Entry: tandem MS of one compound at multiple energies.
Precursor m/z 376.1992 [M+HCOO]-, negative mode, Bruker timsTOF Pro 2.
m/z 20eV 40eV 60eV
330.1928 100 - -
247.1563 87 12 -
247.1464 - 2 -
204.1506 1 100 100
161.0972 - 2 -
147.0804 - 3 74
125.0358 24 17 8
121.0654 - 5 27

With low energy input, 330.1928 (C17H24N5O2-) is the prominent product ion; with high energy input, 204.1506 (C12H18N3-) is.
{"formula": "C17H25N5O2", "name": "1-[5-methyl-6-(2-methylpiperidin-1-yl)pyridin-3-yl]-3-(5-oxopyrrolidin-3-yl)urea", "smiles": "Cc1cc(NC(=O)NC2CNC(=O)C2)cnc1N1CCCCC1C"}
